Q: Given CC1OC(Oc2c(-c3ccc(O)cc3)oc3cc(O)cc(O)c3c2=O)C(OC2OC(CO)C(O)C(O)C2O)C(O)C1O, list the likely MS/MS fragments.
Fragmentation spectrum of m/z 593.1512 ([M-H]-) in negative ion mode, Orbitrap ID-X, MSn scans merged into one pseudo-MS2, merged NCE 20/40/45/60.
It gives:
	65.003(0.05) (C4HO-)
	107.014(0.08) (C6H3O2-)
	129.035(0.15)
	132.022(0.06) (C8H4O2-)
	143.050(0.04)
	155.050(0.04)
	157.029(0.05)
	169.029(0.05)
	182.037(0.10)
	183.045(0.19)
	185.024(0.21)
	187.040(0.05)
	199.040(0.05)
	211.040(0.20)
	213.019(0.07) (C12H5O4-)
	227.035(0.85)
	229.050(0.05)
	255.030(1.00) (C14H7O5-)
	284.032(0.84) (C15H8O6-)
	285.041(0.25) (C15H9O6-)
